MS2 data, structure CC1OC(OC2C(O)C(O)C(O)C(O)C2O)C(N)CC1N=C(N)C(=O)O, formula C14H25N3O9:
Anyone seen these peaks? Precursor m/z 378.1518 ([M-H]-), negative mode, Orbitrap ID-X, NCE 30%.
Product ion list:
73.0293[105], 85.0293[123], 87.0085[72], 101.0242[141], 110.0610[207], 125.0242[101], 128.0715[135], 154.0983[175], 161.0453[999], 172.1089[645], 179.0558[107], 378.1514[117]
